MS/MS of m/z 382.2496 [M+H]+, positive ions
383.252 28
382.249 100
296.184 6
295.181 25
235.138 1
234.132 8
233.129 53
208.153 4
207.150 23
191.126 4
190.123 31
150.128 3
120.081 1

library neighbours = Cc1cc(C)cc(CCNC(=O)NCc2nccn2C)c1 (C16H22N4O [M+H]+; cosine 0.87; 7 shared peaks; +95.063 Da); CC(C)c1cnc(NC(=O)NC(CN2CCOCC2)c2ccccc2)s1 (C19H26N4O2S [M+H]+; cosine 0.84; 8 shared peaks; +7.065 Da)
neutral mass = 381.2416
candidate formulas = C16H31N9S (0.0 ppm), C23H31N3O2 (+1.8 ppm), C13H32FN9OS (-3.0 ppm); 33 CHNOPSFCl formulas within 10 ppm
formula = C23H31N3O2
fragments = 295.181 C19H23N2O+; 233.129 C13H17N2O2+; 207.150 C12H19N2O+; 190.123 C12H16NO+
rdbe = 10
smiles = CC(CCc1ccccc1)NC(=O)NC(CN1CCOCC1)c1ccccc1
instrument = Bruker timsTOF Pro 2
collision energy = 20 eV
ccs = 193.3
